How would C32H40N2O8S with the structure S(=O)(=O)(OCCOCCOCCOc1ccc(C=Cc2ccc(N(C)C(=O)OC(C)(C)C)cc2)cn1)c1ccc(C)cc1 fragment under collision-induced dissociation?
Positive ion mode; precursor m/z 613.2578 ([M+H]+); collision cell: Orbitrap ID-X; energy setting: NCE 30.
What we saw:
# M/Z | I(rel)
155.016 | 122
199.042 | 999
227.118 | 51
253.133 | 260
271.108 | 221
297.124 | 553
327.170 | 27
353.185 | 31
